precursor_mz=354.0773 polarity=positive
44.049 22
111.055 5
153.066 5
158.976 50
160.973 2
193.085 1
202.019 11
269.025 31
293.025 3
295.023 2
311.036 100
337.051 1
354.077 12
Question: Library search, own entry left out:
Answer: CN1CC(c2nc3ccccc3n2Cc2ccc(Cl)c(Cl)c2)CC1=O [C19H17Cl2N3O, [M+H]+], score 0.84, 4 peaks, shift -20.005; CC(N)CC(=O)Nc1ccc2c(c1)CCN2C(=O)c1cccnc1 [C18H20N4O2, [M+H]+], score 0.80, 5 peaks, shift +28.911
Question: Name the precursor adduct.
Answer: [M+H]+
Question: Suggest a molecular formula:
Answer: C16H17Cl2N3O2
Question: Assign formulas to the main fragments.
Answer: 311.036 C14H13Cl2N2O2+, 269.025 C12H11Cl2N2O+, 158.976 C7H5Cl2+, 153.066 C7H9N2O2+, 111.055 C5H7N2O+, 44.049 C2H6N+
Question: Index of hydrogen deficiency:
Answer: 9
Question: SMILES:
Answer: CC(N)CC(=O)Nc1ccc(=O)n(Cc2ccc(Cl)c(Cl)c2)c1
Question: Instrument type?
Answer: Orbitrap ID-X
Question: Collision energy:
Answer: NCE 20%
